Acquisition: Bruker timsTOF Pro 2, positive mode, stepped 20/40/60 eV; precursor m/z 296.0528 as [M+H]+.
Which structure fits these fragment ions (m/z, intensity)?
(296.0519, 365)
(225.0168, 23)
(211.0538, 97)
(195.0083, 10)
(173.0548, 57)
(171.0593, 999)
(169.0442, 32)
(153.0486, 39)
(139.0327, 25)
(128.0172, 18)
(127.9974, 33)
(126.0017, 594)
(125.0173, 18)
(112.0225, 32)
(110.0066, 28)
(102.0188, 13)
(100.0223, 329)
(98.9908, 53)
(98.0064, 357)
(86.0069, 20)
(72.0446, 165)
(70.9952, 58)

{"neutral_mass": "295.0449", "candidate_formulas": "C12H13N3O2S2 (+2.1 ppm), C11H9F4NO4 (-4.2 ppm), C8H13ClF3NO5 (+7.1 ppm); 57 CHNOPSFCl formulas within 10 ppm", "formula": "C12H13N3O2S2", "fragments": "171.0593 C7H11N2OS+, 126.0017 C5H4NOS+, 98.0064 C4H4NS+", "smiles": "O=C(Cc1cncs1)N1CCOC(c2nccs2)C1"}
